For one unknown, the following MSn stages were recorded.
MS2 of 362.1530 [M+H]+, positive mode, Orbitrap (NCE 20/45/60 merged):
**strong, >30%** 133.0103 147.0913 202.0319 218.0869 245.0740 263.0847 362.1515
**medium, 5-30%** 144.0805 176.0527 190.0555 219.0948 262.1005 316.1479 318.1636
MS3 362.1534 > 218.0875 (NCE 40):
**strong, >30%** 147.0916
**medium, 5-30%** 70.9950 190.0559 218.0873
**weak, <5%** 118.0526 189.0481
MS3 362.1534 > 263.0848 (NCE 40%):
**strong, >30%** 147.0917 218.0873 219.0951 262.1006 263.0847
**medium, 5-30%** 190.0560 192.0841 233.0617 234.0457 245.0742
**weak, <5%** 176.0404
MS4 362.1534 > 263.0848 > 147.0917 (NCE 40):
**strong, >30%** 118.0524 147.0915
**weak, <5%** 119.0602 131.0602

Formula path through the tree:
C18H24N3O3S+ -(C6H10NO3)-> C12H14N2S+
Proposed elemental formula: C18H23N3O3S
Suggested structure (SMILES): CCCc1cc(-c2nc(CC(=O)NC(C(=O)O)C(C)C)cs2)ccn1
